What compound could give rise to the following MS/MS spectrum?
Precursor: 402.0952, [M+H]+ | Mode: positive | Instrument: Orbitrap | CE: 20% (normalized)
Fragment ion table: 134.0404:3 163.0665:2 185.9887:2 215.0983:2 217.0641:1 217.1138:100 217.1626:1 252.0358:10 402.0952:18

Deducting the [M+H]+ adduct from the precursor gives 402.0952 - 1.0073 = 401.0879 Da.
formula_candidates=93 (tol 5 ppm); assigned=C19H17ClFN5S; error=+0.5 ppm; rdbe=13
Annotated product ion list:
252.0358 C11H11ClN3S+, loss of C8H7FN2
217.1138 C13H14FN2+, loss of C6H4ClN3S
Matched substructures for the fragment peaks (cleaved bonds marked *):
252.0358 *CCC(CC*)Nc1ncnc2sc(Cl)cc12
217.1138 *C1CCN(Cc2ccc(F)c(C#N)c2)CC1
Match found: C19H17ClFN5S / N#Cc1cc(CN2CCC(Nc3ncnc4sc(Cl)cc34)CC2)ccc1F
Into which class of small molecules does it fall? Piperidines / Benzylpiperidines
